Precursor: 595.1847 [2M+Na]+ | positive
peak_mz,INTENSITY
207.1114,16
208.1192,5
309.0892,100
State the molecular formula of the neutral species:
C12H18N2O4S
Double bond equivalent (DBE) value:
5
In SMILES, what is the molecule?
Cc1cc(C(=O)N(C(C)CS(C)(=O)=O)C2CC2)on1
What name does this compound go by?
N-cyclopropyl-N-(1-methanesulfonylpropan-2-yl)-3-methyl-1,2-oxazole-5-carboxamide
Instrument:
Bruker timsTOF Pro 2
Collision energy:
40 eV
CCS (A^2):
228.3
